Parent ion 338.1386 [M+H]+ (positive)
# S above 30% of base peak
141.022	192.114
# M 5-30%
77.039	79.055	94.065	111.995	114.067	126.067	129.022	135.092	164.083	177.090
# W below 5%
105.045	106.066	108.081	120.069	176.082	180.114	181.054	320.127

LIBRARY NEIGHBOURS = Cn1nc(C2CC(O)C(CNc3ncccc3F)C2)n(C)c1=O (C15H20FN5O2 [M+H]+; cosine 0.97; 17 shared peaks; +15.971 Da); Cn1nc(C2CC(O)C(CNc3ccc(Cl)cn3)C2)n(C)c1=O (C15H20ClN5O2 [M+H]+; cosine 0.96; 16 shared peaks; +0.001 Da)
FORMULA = C15H20ClN5O2
FRAGMENTS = 192.114 C10H14N3O+, 141.022 C6H6ClN2+, 135.092 C8H11N2+
SMILES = Cn1nc(C2CC(O)C(CNc3ncccc3Cl)C2)n(C)c1=O
INSTRUMENT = Bruker timsTOF Pro 2
COLLISION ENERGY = 40 eV
CCS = 184.1
